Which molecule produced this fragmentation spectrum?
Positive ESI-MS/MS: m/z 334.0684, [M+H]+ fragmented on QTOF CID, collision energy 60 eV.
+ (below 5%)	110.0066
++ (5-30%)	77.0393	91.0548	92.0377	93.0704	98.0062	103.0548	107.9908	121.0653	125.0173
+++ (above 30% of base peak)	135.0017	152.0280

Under [M+H]+, neutral M equals 334.0684 - 1.0073 = 333.0611 Da.
Taking C15H15N3O2S2 from the 84 candidates at 10 ppm (+1.7 ppm error, RDBE 10).
What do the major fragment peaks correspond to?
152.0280 C6H6N3S+, loss of C9H10O2S
135.0017 C6H3N2S+, loss of C9H13NO2S
103.0548 C8H7+, loss of C7H9N3O2S2
91.0548 C7H7+, loss of C8H9N3O2S2; benzyl/tropylium
77.0393 C6H5+, loss of C9H11N3O2S2; phenyl
Record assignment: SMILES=CC(Nc1ncnc2ccsc12)c1ccc(S(C)(=O)=O)cc1; formula=C15H15N3O2S2
